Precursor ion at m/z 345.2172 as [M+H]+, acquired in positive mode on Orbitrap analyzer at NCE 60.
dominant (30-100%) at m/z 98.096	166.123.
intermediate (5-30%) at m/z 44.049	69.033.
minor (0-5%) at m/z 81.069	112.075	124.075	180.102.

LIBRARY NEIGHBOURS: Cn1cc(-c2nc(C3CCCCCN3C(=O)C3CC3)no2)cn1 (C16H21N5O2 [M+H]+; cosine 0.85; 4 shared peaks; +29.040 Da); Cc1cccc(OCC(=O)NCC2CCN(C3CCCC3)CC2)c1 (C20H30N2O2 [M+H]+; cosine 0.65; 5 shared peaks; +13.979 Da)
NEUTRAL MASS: 344.2100
FORMULA: C20H28N2O3
FRAGMENTS: 166.123 C10H16NO+, 112.075 C6H10NO+, 98.096 C6H12N+, 69.033 C4H5O+, 44.049 C2H6N+
RDBE: 8
SMILES: C1CC1C(=O)N1CCCC(COc2ccc(C(=O)NC(C)C)cc2)C1
NAME: 4-[(1-CYCLOPROPANECARBONYLPIPERIDIN-3-YL)METHOXY]-N-(PROPAN-2-YL)BENZAMIDE
